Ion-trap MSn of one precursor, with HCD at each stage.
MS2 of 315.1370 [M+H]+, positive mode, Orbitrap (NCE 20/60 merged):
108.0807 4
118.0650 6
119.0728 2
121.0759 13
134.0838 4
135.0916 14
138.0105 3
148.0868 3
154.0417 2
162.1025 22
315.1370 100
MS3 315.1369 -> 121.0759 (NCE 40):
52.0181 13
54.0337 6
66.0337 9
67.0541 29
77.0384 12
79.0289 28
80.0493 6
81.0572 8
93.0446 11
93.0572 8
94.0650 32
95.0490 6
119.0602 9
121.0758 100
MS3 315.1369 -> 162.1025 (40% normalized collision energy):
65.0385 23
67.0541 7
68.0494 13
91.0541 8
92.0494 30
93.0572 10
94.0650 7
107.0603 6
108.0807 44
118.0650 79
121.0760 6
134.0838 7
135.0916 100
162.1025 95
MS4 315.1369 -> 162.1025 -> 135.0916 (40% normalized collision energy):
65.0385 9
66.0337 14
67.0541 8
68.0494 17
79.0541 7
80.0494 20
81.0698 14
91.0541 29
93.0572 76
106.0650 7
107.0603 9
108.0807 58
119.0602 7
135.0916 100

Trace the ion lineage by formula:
C17H20ClN4+ -(C10H11ClN2)-> C7H9N2+
C17H20ClN4+ -(C8H8ClN)-> C9H12N3+ -(CHN)-> C8H11N2+
Predicted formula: C17H19ClN4. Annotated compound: 4-[4-(2-chlorophenyl)piperazin-1-yl]-6-cyclopropylpyrimidine. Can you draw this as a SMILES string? Clc1ccccc1N1CCN(c2cc(C3CC3)ncn2)CC1.
